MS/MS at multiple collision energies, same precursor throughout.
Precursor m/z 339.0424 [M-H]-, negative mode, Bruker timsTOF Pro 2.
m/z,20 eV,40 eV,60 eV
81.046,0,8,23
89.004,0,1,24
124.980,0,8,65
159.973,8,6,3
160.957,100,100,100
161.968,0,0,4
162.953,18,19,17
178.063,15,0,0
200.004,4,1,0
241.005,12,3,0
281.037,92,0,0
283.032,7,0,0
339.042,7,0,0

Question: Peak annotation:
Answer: 281.037 C12H11Cl2N4-; 160.957 C6H3Cl2O-; 124.980 C6H2ClO-; 89.004 C6HO-
Question: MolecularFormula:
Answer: C14H14Cl2N4O2
Question: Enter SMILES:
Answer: C(NC(=O)COc1cc(Cl)cc(Cl)c1)c1nncn1C1CC1
